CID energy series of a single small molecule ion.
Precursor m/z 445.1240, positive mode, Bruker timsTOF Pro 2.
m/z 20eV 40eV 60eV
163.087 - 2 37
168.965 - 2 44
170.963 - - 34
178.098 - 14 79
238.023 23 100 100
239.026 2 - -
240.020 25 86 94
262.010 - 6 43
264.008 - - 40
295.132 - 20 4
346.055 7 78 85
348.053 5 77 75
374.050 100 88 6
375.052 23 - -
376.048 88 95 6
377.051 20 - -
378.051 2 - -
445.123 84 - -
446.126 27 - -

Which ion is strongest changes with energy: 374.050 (C17H17BrN3O2+) at the low end, 238.023 (C11H13BrN+) at the high end.
{"adduct": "[M+H]+", "fragments": "374.050 C17H17BrN3O2+; 346.055 C16H17BrN3O+; 295.132 C17H17N3O2+; 262.010 C12H11BrN2+; 238.023 C11H13BrN+; 178.098 C9H12N3O+; 168.965 C7H6Br+; 163.087 C9H11N2O+", "formula": "C21H25BrN4O2", "smiles": "O=C(Nc1ccc(N2CCOCC2)cn1)C(c1ccc(Br)cc1)N1CCCC1"}
